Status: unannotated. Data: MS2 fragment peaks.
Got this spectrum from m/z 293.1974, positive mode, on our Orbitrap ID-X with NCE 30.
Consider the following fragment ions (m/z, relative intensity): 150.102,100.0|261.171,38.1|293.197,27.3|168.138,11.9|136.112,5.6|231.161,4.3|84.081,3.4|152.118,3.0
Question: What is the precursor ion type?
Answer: [M+H]+
Question: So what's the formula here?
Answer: C15H24N4O2
Question: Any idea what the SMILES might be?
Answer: C1(N2CCCC(OC)C2)CCCN(c2cnn(C)c2)C1=O
